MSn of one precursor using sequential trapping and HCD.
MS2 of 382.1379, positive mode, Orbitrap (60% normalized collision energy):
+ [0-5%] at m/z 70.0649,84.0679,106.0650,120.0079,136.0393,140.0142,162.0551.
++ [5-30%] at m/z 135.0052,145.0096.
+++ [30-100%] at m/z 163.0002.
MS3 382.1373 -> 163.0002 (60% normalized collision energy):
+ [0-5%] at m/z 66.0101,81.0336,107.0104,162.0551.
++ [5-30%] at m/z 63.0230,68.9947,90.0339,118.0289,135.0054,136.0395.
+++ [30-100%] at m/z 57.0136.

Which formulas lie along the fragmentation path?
C18H19F3N3O3+ -(C12H17N3O)-> C6H2F3O2+
- So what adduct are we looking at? [M+H]+
- What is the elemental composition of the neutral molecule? C18H18F3N3O3
- Structure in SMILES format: Cc1ccc(NC(=O)N2CCN(C(=O)c3ccoc3C(F)(F)F)CC2)cc1
